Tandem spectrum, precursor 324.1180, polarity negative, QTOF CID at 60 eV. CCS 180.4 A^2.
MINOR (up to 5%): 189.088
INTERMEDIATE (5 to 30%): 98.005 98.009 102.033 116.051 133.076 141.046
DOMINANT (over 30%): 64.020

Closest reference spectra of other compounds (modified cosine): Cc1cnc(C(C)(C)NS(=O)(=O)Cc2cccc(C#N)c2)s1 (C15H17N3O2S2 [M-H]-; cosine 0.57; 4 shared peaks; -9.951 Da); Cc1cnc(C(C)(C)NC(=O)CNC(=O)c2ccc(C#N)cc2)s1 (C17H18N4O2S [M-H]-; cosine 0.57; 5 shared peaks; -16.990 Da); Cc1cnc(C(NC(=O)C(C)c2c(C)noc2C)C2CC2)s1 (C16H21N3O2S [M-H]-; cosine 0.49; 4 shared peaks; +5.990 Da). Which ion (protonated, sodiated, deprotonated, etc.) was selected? [M-H]-. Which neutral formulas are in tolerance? C13H22F2NO4P (-0.5 ppm), C18H19N3OS (+1.2 ppm), C13H14F3N7 (-3.1 ppm), C23H16FN (-4.3 ppm), C15H23N3OS2 (-9.2 ppm); 45 CHNOPSFCl formulas within 10 ppm. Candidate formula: C18H19N3OS. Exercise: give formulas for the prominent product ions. 116.051 C8H6N-; 102.033 C7H4N-. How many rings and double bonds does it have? 11. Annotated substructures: amide; nitrile; benzene ring; thiazole. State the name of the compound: 3-(4-cyanophenyl)-N-[cyclopropyl(5-methyl-1,3-thiazol-2-yl)methyl]propanamide. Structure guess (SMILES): Cc1cnc(C(NC(=O)CCc2ccc(C#N)cc2)C2CC2)s1.
